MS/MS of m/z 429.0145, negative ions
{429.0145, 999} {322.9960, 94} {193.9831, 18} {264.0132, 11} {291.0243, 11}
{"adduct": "[M-H]-", "formula": "C17H14Cl2F2N4OS", "rdbe": "11", "class": "Pyrazoles", "smiles": "CC(C)C(=O)Nc1ncc(-c2cc(C(F)F)nn2-c2c(Cl)cccc2Cl)s1", "name": "BMS-5", "instrument": "Orbitrap ID-X", "collision_energy": "stepped or merged NCE 20/30/60"}
